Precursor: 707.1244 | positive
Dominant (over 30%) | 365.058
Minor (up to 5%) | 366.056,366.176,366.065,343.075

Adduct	[2M+Na]+
Formula	C14H15FN2O5S
Instrument	Bruker timsTOF Pro 2
Collision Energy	20/40/60 eV combined
Ccs	249.1
